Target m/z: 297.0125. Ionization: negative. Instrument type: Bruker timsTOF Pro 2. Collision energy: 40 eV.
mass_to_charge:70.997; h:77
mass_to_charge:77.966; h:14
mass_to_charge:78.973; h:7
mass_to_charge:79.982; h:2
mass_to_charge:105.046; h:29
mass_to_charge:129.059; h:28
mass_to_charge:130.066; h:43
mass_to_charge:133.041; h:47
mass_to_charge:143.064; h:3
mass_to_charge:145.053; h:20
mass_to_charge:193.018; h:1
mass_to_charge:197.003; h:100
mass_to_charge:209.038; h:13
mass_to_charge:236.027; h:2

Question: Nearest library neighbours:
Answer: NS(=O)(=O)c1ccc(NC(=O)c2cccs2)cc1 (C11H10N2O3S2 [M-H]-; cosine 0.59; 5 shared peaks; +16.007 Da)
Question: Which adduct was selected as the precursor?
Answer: [M-H]-
Question: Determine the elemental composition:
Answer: C10H10N4O3S2
Question: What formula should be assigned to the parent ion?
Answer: C10H9N4O3S2-
Question: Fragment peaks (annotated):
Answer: 197.003 C7H5N2O3S-; 78.973 HNO2S-; 77.966 NO2S-
Question: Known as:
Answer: 4-methyl-N-(4-sulfamoylphenyl)-1,2,3-thiadiazole-5-carboxamide
Question: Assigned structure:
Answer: Cc1nnsc1C(=O)Nc1ccc(S(N)(=O)=O)cc1
